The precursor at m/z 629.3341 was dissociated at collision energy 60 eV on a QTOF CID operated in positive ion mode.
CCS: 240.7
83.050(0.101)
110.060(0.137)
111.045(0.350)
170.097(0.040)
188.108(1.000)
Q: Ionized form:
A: [2M+H]+
Q: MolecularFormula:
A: C18H22N2O3
Q: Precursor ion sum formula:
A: C36H45N4O6+
Q: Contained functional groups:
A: lactam; alcohol; secondary amine; benzene ring; furan
Q: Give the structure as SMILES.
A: CC(NCc1ccc(CO)o1)c1cccc(N2CCCC2=O)c1
